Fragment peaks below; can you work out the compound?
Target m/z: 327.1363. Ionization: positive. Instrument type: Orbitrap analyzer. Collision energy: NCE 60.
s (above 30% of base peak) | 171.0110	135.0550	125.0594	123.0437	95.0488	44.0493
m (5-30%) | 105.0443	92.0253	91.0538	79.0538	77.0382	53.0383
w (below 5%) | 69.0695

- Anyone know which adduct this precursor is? [M+H]+
- Identify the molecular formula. C15H22N2O4S
- Groups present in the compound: amide, methoxy, sulfonamide, benzene ring
- Tentative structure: COc1ccc(S(=O)(=O)N(C)CC(=O)NC2CCCC2)cc1
